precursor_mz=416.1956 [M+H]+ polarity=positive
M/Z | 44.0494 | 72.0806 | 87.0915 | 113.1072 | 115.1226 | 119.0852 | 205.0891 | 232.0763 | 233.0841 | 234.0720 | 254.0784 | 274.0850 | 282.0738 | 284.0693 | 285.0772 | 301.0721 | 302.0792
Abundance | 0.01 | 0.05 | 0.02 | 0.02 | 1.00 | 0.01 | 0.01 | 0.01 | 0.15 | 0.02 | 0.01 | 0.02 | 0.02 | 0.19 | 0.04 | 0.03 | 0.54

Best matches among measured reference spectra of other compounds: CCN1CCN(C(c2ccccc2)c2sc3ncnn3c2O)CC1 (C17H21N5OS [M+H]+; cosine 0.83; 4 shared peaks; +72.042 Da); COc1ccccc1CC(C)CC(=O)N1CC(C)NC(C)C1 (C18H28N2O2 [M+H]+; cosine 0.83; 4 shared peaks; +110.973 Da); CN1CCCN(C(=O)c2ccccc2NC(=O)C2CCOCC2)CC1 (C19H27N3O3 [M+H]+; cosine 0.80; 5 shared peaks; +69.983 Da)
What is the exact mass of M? 415.1871
Formulas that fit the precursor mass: C20H25F4N3O2 (+0.1 ppm), C19H26N7O2P (-0.6 ppm), C19H36Cl2FNOS (+1.1 ppm), C15H26ClF4N7 (+2.1 ppm), C23H24F3N3O (+2.8 ppm); 55 CHNOPSFCl formulas within 5 ppm
Empirical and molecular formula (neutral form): C23H24F3N3O
Can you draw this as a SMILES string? c1cc(C(c2ccc3cccnc3c2O)N2CCN(CC)CC2)ccc1C(F)(F)F
Which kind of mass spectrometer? Orbitrap ID-X
Which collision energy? merged NCE 15/20/60
